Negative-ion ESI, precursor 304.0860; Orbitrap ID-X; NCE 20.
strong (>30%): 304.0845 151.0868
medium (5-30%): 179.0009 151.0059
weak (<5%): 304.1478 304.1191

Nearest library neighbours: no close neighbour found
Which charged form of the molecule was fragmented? [M-H]-
Which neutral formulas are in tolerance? C15H16ClN3O2 (+0.6 ppm), C10H13F2N5O4 (-0.9 ppm), C10H17Cl2N7 (+3.4 ppm), C13H20FNO2S2 (+4.4 ppm), C10H16ClF4N3O (+4.8 ppm); 23 CHNOPSFCl formulas within 5 ppm
Give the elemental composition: C15H16ClN3O2
What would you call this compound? N-[5-(2-chlorophenyl)-1,3,4-oxadiazol-2-yl]cyclohexanecarboxamide
What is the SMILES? O=C(Nc1nnc(-c2ccccc2Cl)o1)C1CCCCC1
